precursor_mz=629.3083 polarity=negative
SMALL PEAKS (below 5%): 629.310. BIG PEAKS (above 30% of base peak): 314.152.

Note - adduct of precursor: [2M-H]-
Give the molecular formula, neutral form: C17H21N3O3
MS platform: Bruker timsTOF Pro 2
Energy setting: 20 eV
CCS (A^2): 260.7
